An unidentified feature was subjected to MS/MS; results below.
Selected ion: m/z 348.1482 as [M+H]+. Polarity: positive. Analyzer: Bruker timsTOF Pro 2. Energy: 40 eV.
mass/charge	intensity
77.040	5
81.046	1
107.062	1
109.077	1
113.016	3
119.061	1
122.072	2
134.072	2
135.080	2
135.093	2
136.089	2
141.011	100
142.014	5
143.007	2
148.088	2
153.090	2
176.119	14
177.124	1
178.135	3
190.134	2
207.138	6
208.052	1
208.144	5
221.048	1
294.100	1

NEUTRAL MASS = 347.1401
PRECURSOR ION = C18H23ClN3O2+
FRAGMENTS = 208.144 C11H18N3O+; 176.119 C10H14N3+; 141.011 C7H6ClO+; 77.040 C6H5+
DIAGNOSTIC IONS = 77.040 = phenyl
FORMULA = C18H22ClN3O2
RDBE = 9
GROUPS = phenol; secondary amine; benzene ring; pyrazole; aryl chloride
SMILES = Oc1cc(Cl)cc(CNC2CCOC2c2cnn(CC3CC3)c2)c1
